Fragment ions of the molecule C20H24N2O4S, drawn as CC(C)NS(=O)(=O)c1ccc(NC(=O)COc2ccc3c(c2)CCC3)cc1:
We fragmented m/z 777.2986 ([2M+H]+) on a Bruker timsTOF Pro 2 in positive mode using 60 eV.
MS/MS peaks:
117.069 | 13 = C9H9+
119.088 | 11
133.065 | 40 = C9H9O+
140.017 | 19 = C6H6NOS+
145.064 | 19 = C10H9O+
147.081 | 100 = C10H11O+
156.012 | 29 = C6H6NO2S+
173.061 | 6 = C11H9O2+
175.076 | 6 = C11H11O2+
330.080 | 43 = C17H16NO4S+
CCS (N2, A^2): 281.7
